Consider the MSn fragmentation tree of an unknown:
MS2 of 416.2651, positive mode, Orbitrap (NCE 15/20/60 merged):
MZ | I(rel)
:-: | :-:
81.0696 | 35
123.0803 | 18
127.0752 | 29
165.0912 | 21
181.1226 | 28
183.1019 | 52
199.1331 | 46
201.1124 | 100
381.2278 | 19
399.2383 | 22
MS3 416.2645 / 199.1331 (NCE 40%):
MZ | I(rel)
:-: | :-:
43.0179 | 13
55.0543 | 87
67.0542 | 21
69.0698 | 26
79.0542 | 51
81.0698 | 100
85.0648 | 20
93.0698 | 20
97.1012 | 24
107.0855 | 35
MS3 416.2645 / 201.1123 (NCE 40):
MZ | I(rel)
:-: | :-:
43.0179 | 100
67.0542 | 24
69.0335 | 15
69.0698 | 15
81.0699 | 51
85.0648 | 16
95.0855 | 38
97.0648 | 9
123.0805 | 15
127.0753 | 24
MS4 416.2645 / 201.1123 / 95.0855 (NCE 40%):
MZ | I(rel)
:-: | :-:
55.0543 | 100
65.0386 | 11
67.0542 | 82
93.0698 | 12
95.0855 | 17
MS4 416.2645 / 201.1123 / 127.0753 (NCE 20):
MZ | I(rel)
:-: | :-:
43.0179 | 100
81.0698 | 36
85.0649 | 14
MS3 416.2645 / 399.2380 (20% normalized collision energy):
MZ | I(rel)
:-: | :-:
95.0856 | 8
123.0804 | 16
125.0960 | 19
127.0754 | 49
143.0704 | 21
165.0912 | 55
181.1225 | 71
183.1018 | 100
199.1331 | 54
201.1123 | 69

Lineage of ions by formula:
C21H38NO7+, minus C10H19NO4 gives C11H19O3+
C21H38NO7+, minus C11H21NO3 gives C10H17O4+, minus C3H6O4 gives C7H11+
C21H38NO7+, minus C11H21NO3 gives C10H17O4+, minus C3H6O2 gives C7H11O2+
C21H38NO7+, minus H3N gives C21H35O7+
{"adduct": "[M+NH4]+", "formula": "C21H34O7", "class": "Dicarboxylic acids and derivatives", "smiles": "CCC(CC1CCC(C(C)C(=O)O)O1)OC(=O)C(C)C1CCC(CC(C)=O)O1"}
